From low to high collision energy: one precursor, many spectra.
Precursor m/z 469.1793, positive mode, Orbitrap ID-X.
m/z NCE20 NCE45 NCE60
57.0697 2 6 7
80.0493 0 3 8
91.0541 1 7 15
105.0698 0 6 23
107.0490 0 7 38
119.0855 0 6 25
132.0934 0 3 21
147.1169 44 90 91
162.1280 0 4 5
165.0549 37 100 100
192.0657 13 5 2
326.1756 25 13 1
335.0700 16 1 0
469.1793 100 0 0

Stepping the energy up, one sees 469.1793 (C25H29N2O5S+) lose its lead to 165.0549 (C9H9O3+).
How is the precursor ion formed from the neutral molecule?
[M+H]+
Determine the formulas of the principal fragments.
326.1756 C20H24NO3+; 192.0657 C10H10NO3+; 165.0549 C9H9O3+; 147.1169 C11H15+; 132.0934 C10H12+; 119.0855 C9H11+; 107.0490 C7H7O+; 105.0698 C8H9+
Write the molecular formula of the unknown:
C25H28N2O5S
Which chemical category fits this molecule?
Benzenoids > Benzene and substituted derivatives > Phenoxyacetic acid derivatives
Molecular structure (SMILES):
CC(C)(C)c1ccc(CN(Cc2cccc(OCC(=O)O)c2)S(=O)(=O)c2cccnc2)cc1
Compound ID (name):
Evatanepag
